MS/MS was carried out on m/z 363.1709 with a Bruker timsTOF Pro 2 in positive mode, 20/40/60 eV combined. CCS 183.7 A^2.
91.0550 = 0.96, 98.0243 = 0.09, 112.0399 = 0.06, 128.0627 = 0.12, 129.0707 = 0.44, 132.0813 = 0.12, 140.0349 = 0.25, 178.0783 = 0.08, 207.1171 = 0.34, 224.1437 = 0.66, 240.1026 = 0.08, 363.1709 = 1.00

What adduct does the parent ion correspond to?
[M+H]+
Formula:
C22H22N2O3
Precursor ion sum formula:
C22H23N2O3+
What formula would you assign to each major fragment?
224.1437 C16H18N+, 129.0707 C10H9+, 91.0550 C7H7+
Identify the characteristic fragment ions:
91.0550 = benzyl/tropylium
Molecular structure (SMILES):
O=C1CC(CC(=O)N2CCc3ccccc3C2Cc2ccccc2)C(=O)N1
